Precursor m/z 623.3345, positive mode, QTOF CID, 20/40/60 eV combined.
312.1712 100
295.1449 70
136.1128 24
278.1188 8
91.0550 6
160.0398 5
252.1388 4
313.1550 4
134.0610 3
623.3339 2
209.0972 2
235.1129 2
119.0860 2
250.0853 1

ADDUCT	[2M+H]+
FORMULA	C18H21N3O2
FRAGMENTS	312.1712 C18H22N3O2+; 295.1449 C18H19N2O2+; 278.1188 C18H16NO2+; 252.1388 C17H18NO+; 160.0398 C9H6NO2+; 136.1128 C9H14N+; 134.0610 C8H8NO+; 91.0550 C7H7+
SMILES	NC(=O)c1cccc(CNC(=O)NCCCc2ccccc2)c1
NAME	3-({[(3-phenylpropyl)carbamoyl]amino}methyl)benzamide
